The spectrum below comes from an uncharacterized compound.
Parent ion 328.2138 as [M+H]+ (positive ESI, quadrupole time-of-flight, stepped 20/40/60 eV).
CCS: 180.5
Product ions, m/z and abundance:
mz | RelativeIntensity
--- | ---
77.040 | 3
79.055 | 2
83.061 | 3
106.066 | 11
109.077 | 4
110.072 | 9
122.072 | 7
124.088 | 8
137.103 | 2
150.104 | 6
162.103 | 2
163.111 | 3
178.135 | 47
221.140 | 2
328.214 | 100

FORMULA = C18H25N5O
SMILES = C1CCN(c2cc(C)nn2C)CC1NC(=O)c1ccc(C)c(C)n1
NAME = N-[1-(1,3-dimethyl-1H-pyrazol-5-yl)piperidin-3-yl]-5,6-dimethylpyridine-2-carboxamide
